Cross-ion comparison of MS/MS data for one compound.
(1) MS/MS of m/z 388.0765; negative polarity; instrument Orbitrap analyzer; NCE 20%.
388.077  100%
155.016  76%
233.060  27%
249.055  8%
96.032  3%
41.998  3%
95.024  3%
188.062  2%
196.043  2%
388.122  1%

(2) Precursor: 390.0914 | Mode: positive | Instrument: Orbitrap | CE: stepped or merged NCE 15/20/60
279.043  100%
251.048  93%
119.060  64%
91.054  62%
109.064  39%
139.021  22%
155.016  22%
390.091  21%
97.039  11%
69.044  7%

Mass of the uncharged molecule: 389.0838 from 388.0765 as [M-H]-, 389.0841 from 390.0914 as [M+H]+.
Anyone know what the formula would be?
C18H16FN3O4S
Key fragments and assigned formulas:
from the [M+H]+ precursor, 279.043 C12H11N2O4S+, 251.048 C11H11N2O3S+, 155.016 C7H7O2S+, 139.021 C7H7OS+, 91.054 C7H7+
Proposed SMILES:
c1(NC(=O)Cn2ccn(S(=O)(=O)c3ccc(C)cc3)c2=O)cccc(F)c1
